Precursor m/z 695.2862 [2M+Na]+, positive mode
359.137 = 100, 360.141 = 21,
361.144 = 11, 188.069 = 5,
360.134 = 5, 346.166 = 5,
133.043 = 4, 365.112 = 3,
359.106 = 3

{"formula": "C20H20N2O3", "smiles": "O=C(NC1c2ccccc2CC1O)c1ccc(N2CCCC2=O)cc1", "instrument": "Bruker timsTOF Pro 2", "collision_energy": "60 eV", "ccs": "257.3"}
